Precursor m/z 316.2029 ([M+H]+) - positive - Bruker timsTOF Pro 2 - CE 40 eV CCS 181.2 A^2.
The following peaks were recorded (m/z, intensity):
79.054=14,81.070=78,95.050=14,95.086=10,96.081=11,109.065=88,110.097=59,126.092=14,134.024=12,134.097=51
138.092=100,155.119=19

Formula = C18H25N3O2
Smiles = C1CCC(C(N)=O)C(NCC(=O)N2c3ccccc3CC2C)C1
Name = 2-{[2-(2-methyl-2,3-dihydro-1H-indol-1-yl)-2-oxoethyl]amino}cyclohexane-1-carboxamide
